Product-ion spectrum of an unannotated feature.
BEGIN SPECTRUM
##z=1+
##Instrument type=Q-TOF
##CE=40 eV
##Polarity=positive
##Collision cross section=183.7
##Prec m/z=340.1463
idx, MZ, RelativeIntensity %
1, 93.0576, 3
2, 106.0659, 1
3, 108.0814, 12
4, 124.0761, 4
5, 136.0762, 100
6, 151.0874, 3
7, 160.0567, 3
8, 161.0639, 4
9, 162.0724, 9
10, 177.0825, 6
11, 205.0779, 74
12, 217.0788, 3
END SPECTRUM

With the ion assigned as [M+H]+, the free molecule has mass 340.1463 - 1.0073 = 339.1390.
formula_candidates=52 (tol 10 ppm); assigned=C19H18FN3O2; error=+2.1 ppm; rdbe=12
Assigned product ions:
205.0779 C11H10FN2O+, loss of C8H9NO
177.0825 C10H10FN2+, loss of C9H9NO2
162.0724 C10H9FN+, loss of C9H10N2O2
136.0762 C8H10NO+, loss of C11H9FN2O
124.0761 C7H10NO+, loss of C12H9FN2O
What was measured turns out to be Cc1cc(C(=O)NCc2c(C)cc(C)[nH]c2=O)c2ccc(F)cc2n1, i.e. C19H18FN3O2.
